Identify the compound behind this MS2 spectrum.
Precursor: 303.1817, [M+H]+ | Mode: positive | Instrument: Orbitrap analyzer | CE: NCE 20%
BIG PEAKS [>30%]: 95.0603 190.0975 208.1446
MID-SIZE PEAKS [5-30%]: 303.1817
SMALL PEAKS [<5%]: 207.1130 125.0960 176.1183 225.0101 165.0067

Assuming [M+H]+, what neutral mass results? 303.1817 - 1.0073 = 302.1744 Da.
My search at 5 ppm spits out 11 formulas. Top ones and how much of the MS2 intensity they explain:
C16H22N4O2 +0.5 ppm, 99%
C9H22N10S -1.8 ppm, 47%
C13H23FN4O3 -3.3 ppm, 64%
C11H23ClN8 +3.3 ppm, 93%
C14H27N2O3P -5.0 ppm, 47%
C16H22N4O2 accounts for the largest share of fragment intensity and is selected (+0.5 ppm, RDBE 8).
Product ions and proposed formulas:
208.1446 C11H18N3O+, loss of C5H5NO
207.1130 C11H15N2O2+, loss of C5H8N2
190.0975 C10H12N3O+, loss of C6H11NO
176.1183 C10H14N3+, loss of C6H9NO2
95.0603 C5H7N2+, loss of C11H16N2O2
Suggested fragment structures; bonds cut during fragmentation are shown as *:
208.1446 *CC1CC(OC)CN1Cc1ccnn1C
207.1130 *N1CC(OC)CC1COc1cccnc1
176.1183 *CC1CC(*)CN1Cc1ccnn1C
95.0603 *Cc1ccnn1C
It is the C16H22N4O2 compound drawn as COC1CC(COc2cccnc2)N(Cc2ccnn2C)C1.
